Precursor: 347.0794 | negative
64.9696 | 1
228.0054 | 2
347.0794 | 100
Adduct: [M-H]-
Formula: C13H15F3N4O2S
Groups: sulfonamide, pyridine, pyrazole, trifluoromethyl
Smiles: Cn1nc(C(F)(F)F)cc1S(=O)(=O)NCCCc1ccccn1
Instrument: Orbitrap ID-X
Collision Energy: NCE 20%
